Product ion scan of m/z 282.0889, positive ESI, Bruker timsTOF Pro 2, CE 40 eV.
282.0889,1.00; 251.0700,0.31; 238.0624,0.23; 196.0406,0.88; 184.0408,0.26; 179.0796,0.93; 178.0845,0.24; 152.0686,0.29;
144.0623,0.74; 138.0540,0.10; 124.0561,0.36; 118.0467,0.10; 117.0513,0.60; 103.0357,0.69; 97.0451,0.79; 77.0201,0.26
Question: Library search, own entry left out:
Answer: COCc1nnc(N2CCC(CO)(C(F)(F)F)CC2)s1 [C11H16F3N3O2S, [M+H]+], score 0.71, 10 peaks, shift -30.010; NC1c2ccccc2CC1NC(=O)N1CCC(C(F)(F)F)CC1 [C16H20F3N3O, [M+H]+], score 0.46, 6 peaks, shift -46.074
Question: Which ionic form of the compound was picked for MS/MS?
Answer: [M+H]+
Question: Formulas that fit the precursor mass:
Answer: C7H15F4N3O2S (-1.7 ppm), C10H14F3N3OS (+2.3 ppm), C12H12F5NO (-8.1 ppm), C20H11NO (-8.7 ppm); 32 CHNOPSFCl formulas within 10 ppm
Question: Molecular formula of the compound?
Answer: C10H14F3N3OS
Question: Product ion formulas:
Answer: 251.0700 C9H12F3N3S+; 238.0624 C8H11F3N3S+; 152.0686 C6H9F3N+; 118.0467 C5H6F2N+; 117.0513 C6H7F2+; 103.0357 C5H5F2+; 97.0451 C6H6F+; 77.0201 C3H3F2+
Question: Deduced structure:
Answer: C1(C(F)(F)F)CCN(c2nnc(COC)s2)CC1
Question: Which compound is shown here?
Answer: 1-[5-(methoxymethyl)-1,3,4-thiadiazol-2-yl]-4-(trifluoromethyl)piperidine
